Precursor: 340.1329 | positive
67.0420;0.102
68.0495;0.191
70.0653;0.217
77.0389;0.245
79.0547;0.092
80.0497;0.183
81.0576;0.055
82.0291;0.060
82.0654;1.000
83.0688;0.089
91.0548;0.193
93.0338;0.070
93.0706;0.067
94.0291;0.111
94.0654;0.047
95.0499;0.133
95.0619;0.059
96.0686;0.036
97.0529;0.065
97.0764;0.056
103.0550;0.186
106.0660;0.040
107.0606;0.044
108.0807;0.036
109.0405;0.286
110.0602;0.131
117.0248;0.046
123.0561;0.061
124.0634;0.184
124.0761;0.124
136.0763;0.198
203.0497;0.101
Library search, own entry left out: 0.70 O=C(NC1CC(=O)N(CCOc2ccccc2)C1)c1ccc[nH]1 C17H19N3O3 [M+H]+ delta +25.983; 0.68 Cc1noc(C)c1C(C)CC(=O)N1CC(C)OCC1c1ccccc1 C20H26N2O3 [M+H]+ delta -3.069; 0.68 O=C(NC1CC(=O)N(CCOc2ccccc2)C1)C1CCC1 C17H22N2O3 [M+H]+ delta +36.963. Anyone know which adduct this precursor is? [M+H]+. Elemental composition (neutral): C15H21N3O4S. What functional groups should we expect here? sulfonamide; pyrrolidine; furan. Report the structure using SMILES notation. Cc1noc(C)c1C(C)NS(=O)(=O)N1CCCC1c1ccco1. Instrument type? Bruker timsTOF Pro 2. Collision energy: 60 eV. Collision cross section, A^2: 172.0.
